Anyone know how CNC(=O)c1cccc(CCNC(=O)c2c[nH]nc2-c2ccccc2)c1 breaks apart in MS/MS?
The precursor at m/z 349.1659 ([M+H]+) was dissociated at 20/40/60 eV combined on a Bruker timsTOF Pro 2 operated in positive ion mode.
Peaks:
```text
77.0387	8 C6H5+
103.0546	21 C8H7+
131.0498	24 C9H7O+
144.0451	9 C9H6NO+
145.0766	46 C9H9N2+
148.0762	5 C9H10NO+
162.0920	5 C10H12NO+
171.0560	100 C10H7N2O+
197.0353	5
205.0971	14 C11H13N2O2+
318.1240	30 C19H16N3O2+
349.1651	8 C20H21N4O2+
```
CCS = 177.4
